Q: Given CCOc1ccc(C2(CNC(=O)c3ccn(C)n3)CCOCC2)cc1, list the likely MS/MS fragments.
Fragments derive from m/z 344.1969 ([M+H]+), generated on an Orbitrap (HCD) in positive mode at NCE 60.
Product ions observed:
mid-size peaks, 5-30%: 117.070 [C9H9+]	132.057 [C9H8O+]	147.080 [C10H11O+]	173.096 [C12H13O+]
big peaks, 30-100%: 107.049 [C7H7O+]	109.039 [C5H5N2O+]	127.050	145.065 [C10H9O+]
